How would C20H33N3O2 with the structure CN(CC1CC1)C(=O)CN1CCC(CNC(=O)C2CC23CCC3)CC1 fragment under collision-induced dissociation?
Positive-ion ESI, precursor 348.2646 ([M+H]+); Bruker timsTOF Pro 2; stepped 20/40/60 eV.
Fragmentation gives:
79.0543 [0.17] C6H7+
81.0699 [0.28] C6H9+
96.0809 [0.04] C6H10N+
109.0651 [0.17] C7H9O+
110.0967 [0.34] C7H12N+
127.1233 [0.18] C7H15N2+
192.1389 [0.05] C12H18NO+
235.1812 [0.63] C14H23N2O+
348.2650 [1.00] C20H34N3O2+
Collision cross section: 196.1
